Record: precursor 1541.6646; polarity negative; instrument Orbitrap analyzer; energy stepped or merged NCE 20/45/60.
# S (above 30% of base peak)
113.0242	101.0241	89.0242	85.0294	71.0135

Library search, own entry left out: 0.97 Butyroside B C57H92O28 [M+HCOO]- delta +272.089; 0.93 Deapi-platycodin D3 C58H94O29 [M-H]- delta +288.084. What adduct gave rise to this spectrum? [M-H]-. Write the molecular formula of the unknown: C70H110O37. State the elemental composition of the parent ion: C70H109O37-. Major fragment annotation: 113.0242 C5H5O3-; 101.0241 C4H5O3-; 89.0242 C3H5O3-; 85.0294 C4H5O2-; 71.0135 C3H3O2-. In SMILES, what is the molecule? CC1OC(OC2C(C)OC(OC(=O)C34CCC(C)(C)CC3C3=CCC5C6(C)CCC(OC7OC(C(=O)O)C(O)C(OC8OCC(O)C(O)C8O)C7OC7OC(CO)C(O)C(O)C7O)C(C)(C=O)C6CCC5(C)C3(C)CC4O)C(OC3OC(CO)C(O)C(O)C3O)C2O)C(O)C(O)C1OC1OCC(O)C(O)C1O.
